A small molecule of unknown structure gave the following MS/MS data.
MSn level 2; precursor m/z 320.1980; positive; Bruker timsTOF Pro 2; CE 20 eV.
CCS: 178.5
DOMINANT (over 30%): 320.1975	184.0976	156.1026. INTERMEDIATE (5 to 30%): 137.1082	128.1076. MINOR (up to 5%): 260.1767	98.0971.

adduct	[M+H]+
neutral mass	319.1896
fragments	184.0976 C9H14NO3+, 156.1026 C8H14NO2+, 137.1082 C8H13N2+, 128.1076 C7H14NO+, 98.0971 C6H12N+
formula	C17H25N3O3
groups	amide; lactam; methoxy; pyridine
smiles	N1(CC(=O)NCc2ccncc2CC)CCCCC(OC)C1=O
